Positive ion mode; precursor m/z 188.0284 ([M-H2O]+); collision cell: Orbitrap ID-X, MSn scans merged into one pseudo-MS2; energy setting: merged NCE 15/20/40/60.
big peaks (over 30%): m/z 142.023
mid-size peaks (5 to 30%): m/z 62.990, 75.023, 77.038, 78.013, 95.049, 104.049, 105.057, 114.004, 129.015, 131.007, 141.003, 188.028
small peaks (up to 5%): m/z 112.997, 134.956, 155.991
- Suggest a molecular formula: C11H10O2S
- What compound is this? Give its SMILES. Cc1ccc2scc(CC(=O)O)c2c1
